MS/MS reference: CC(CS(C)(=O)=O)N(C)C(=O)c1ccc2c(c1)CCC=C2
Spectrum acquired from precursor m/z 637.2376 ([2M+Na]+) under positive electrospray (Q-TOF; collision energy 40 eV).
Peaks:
228.137 183
330.114 999
Ion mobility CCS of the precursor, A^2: 245.2
